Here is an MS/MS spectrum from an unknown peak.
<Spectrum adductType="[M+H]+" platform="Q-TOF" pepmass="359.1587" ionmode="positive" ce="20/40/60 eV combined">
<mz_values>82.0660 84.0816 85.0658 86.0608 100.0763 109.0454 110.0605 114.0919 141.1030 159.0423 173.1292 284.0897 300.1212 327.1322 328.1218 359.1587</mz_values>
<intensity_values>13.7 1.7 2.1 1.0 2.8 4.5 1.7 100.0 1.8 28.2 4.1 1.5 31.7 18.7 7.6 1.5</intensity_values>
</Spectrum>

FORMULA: C17H21F3N2O3
SMILES: CNC(=O)C1(COC)CCCN1C(=O)Cc1ccccc1C(F)(F)F
NAME: 2-(methoxymethyl)-N-methyl-1-{2-[2-(trifluoromethyl)phenyl]acetyl}pyrrolidine-2-carboxamide
